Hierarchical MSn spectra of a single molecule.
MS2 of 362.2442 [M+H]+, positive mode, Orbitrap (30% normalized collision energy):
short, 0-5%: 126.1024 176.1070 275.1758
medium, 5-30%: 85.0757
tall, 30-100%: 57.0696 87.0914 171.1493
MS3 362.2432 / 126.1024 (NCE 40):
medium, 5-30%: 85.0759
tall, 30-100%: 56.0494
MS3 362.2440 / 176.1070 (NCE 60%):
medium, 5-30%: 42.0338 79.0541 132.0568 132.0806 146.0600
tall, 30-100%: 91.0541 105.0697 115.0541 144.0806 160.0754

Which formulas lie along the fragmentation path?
C20H32N3O3+, minus C14H20O3 gives C6H12N3+
C20H32N3O3+, minus C9H18N2O2 gives C11H14NO+
What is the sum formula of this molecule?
C20H31N3O3
Assigned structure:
COc1cccc(CCCNC(=O)N2CCN(C(=O)C(C)(C)C)CC2)c1
Identify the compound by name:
4-(2,2-dimethylpropanoyl)-N-[3-(3-methoxyphenyl)propyl]piperazine-1-carboxamide
